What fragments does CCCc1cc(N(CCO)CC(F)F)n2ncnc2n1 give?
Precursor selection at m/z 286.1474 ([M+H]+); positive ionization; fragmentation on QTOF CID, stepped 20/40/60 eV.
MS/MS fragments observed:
95.0356, 104
108.0578, 23
109.0514, 91
131.0422, 23
135.0683, 23
137.0828, 182
148.0674, 23
151.0985, 38
161.0741, 36
162.0776, 50 "C7H8N5+"
190.1092, 52 "C9H12N5+"
200.0999, 64
213.0828, 68
222.1158, 38
242.1215, 368 "C10H14F2N5+"
286.1482, 999 "C12H18F2N5O+"
Ion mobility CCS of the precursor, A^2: 161.8
